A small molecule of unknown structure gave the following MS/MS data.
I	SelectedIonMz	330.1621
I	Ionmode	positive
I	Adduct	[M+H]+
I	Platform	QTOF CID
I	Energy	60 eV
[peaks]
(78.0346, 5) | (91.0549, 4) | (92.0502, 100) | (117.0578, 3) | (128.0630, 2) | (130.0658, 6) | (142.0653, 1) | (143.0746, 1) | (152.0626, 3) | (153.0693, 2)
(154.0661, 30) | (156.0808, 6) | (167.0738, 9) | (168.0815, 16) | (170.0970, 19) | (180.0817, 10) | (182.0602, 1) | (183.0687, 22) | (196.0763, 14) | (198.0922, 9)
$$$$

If [M+H]+ is correct, the neutral compound is 330.1621 - 1.0073 = 329.1548 Da.
Formula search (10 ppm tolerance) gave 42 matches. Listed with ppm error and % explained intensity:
C20H24ClNO +0.6 ppm, 100%
C19H24NO2P +1.1 ppm, 100%
C18H20FN3O2 +2.6 ppm, 100%
C21H19N3O +6.1 ppm, 100%
Fragment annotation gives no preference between C18H20FN3O2 and C21H19N3O; C18H20FN3O2 is the formula (+2.6 ppm, RDBE 10).
Interpreting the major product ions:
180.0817 C10H11FNO+, loss of C8H10N2O
168.0815 C9H11FNO+, loss of C9H10N2O
167.0738 C9H10FNO+, loss of C9H11N2O
156.0808 C11H10N+, loss of C7H11FN2O2
130.0658 C6H9FNO+, loss of C12H12N2O
117.0578 C8H7N+, loss of C10H14FN2O2
Bond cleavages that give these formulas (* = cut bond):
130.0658 *CN1CC(F)CC1C(*)=O
Output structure NC(=O)C1CC(F)CN1Cc1ccccc1OCc1ccccn1, formula C18H20FN3O2.
